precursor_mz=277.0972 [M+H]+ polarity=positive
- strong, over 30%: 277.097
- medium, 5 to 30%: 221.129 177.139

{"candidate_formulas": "C17H12N2O2 (+0.2 ppm), C9H13F5N2O2 (+0.7 ppm), C11H17ClF4O (-1.7 ppm), C10H12N8S (-2.3 ppm), C14H16ClF3 (+2.4 ppm); 18 CHNOPSFCl formulas within 5 ppm", "formula": "C17H12N2O2", "instrument": "Orbitrap ID-X", "collision_energy": "NCE 20"}
